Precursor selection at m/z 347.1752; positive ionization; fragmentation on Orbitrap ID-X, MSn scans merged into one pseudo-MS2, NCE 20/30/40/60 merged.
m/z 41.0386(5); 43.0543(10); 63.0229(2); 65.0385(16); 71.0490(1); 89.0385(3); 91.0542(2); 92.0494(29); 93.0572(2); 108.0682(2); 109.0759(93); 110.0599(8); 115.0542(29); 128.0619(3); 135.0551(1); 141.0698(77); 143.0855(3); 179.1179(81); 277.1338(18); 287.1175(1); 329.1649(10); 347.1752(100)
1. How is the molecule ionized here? [M+H]+
2. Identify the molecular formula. C22H22N2O2
3. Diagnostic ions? 91.0542 = benzyl/tropylium
4. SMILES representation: CC(C)C(=O)Nc1cccc(NC(=O)Cc2cccc3ccccc23)c1
